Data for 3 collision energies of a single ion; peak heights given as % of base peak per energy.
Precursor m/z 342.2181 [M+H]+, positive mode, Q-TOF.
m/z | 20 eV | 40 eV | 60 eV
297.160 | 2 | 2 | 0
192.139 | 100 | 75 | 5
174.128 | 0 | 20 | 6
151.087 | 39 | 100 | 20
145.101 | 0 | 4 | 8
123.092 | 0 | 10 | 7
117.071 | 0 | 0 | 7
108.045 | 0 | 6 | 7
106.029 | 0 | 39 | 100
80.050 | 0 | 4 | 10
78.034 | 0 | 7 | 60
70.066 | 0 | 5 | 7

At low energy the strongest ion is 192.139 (C12H18NO+), but at high energy 106.029 (C6H4NO+) outgrows it.
Candidate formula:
C20H27N3O2
Annotation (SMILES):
CN(C)C(=O)c1ccc(CN2CCC(c3ccccc3)C(CO)C2)[nH]1
